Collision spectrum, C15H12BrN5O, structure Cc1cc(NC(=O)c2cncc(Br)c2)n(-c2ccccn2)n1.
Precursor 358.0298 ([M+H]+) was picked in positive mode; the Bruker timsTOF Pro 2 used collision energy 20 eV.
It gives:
155.9453 21
183.9396 421
262.9930 948
340.0198 72
358.0301 999
Collision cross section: 175.8
